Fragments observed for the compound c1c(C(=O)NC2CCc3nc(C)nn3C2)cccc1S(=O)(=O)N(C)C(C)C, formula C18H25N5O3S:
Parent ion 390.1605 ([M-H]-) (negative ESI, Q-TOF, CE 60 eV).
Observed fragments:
64.9707=24,95.0491=17,119.0497=17,134.0708=34,136.0434=100,139.9940=12,160.0752=19,254.1172=56
